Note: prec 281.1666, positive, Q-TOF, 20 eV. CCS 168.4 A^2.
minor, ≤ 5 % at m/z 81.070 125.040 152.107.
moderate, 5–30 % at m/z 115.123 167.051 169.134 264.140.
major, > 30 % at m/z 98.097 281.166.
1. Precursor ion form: [M+H]+
2. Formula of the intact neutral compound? C15H21FN2O2
3. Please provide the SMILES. CC1CC(N)CCN1C(=O)CCOc1ccc(F)cc1
